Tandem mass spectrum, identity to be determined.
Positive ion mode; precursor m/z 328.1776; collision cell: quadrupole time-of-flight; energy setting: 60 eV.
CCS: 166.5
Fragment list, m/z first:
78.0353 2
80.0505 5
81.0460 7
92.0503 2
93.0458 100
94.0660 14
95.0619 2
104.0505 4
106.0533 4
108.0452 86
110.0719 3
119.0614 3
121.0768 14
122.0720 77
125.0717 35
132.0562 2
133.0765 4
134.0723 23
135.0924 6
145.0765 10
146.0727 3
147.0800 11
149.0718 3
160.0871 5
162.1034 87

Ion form [M+H]+; neutral M computed as 328.1776 - 1.0073 = 327.1703.
formula_candidates=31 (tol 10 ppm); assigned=C17H21N5O2; error=+2.4 ppm; rdbe=10
Fragment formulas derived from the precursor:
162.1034 C9H12N3+, loss of C8H10N2O2
125.0717 C6H9N2O+, loss of C11H13N3O
122.0720 C6H8N3+, loss of C11H14N2O2
108.0452 C6H6NO+, loss of C11H16N4O
93.0458 C5H5N2+, loss of C12H17N3O2
Correct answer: C1C(Oc2ccnc(CNC(C)=O)c2)CCN1c1ccnc(C)n1 with formula C17H21N5O2
